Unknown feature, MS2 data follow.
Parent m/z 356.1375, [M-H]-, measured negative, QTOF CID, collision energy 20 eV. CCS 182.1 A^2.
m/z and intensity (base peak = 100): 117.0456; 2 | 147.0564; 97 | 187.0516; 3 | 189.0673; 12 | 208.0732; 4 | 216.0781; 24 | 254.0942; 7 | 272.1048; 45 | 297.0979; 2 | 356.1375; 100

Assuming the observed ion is [M-H]-, M is 356.1375 + 1.0073 = 357.1448 Da.
Within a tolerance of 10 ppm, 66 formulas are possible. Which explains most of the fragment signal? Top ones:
C14H20FN5O5 -0.2 ppm, 100%
C17H19N5O4 +3.0 ppm, 100%
C15H21F2N5OS +3.6 ppm, 100%
C12H20ClN9O2 +5.4 ppm, 100%
C11H20N9O3P +5.9 ppm, 100%
Rather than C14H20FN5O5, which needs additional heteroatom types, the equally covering C17H19N5O4 is selected (+3.0 ppm, RDBE 11).
Can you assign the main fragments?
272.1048 C14H14N3O3-, loss of C3H4N2O
254.0942 C14H12N3O2-, loss of C3H6N2O2
216.0781 C11H10N3O2-, loss of C6H8N2O2
208.0732 C9H10N3O3-, loss of C8H8N2O
189.0673 C10H9N2O2-, loss of C7H9N3O2
187.0516 C10H7N2O2-, loss of C7H11N3O2
147.0564 C8H7N2O-, loss of C9H11N3O3
Compound: C1C(=O)Nc2ccccc2N1C(=O)CN1CC(O)CC1c1nc(C)no1; Formula: C17H19N5O4
